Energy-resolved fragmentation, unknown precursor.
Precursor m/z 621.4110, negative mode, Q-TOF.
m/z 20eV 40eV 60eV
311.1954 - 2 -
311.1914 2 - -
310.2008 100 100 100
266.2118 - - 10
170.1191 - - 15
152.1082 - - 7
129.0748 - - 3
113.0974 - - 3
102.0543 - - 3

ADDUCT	[2M-H]-
FRAGMENTS	310.2008 C17H28NO4-, 266.2118 C16H28NO2-, 170.1191 C9H16NO2-
FORMULA	C17H29NO4
SMILES	CCC(OC1CCCC(C)C1)C(=O)N1CCC(C(=O)O)CC1
